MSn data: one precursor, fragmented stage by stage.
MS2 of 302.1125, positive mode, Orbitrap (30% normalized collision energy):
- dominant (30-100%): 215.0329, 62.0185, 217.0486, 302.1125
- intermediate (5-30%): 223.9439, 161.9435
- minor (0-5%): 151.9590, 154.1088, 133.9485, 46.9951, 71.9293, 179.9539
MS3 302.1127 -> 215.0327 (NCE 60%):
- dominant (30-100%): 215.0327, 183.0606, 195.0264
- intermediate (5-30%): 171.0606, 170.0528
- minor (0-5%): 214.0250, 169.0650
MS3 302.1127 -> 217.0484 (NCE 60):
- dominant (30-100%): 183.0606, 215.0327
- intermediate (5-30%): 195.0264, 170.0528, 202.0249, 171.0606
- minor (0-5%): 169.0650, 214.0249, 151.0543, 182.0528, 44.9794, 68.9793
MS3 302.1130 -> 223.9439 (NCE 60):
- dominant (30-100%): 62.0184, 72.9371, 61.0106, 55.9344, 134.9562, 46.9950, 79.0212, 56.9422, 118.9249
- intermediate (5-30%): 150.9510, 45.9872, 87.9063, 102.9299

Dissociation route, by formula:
C16H17FN3S+ -(C3H9N3)-> C13H8FS+
C16H17FN3S+ -(C3H7N3)-> C13H10FS+
Q: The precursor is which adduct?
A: [M+H]+
Q: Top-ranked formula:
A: C16H16FN3S
Q: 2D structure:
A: Fc1ccc(Sc2ccccc2CNC2=NCCN2)cc1
